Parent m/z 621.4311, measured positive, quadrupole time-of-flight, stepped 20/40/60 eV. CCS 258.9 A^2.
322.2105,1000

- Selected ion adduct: [2M+Na]+
- Composition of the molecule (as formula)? C15H29N3O3
- Identify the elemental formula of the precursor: C30H58N6NaO6+
- MS2 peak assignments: 322.2105 C15H29N3NaO3+
